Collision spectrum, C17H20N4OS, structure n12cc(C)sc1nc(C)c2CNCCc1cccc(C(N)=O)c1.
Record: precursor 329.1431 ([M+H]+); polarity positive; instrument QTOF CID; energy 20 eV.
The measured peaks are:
major, >30%: 329.143 [C17H21N4OS+] / 153.049 [C7H9N2S+] / 165.049 [C8H9N2S+]. moderate, 5-30%: 312.116 [C17H18N3OS+]. minor, <5%: 155.045 / 160.076 [C10H10NO+] / 167.046 / 177.103 [C10H13N2O+].
CCS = 164.8
